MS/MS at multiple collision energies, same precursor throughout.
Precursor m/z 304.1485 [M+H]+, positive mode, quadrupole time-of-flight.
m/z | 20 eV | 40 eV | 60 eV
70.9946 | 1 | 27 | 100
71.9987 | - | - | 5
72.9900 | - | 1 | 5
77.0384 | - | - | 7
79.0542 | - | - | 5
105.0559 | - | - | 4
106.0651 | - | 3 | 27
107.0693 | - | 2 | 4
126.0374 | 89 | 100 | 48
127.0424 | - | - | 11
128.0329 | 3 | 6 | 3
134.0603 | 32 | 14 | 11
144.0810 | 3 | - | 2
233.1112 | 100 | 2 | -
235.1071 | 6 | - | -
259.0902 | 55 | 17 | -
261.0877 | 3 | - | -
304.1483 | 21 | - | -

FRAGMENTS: 259.0902 C14H15N2OS+; 233.1112 C13H17N2S+; 134.0603 C8H8NO+; 126.0374 C6H8NS+; 106.0651 C7H8N+
FORMULA: C16H21N3OS
SMILES: CCNC(=O)c1ccc(NCc2csc(CC)n2)c(C)c1
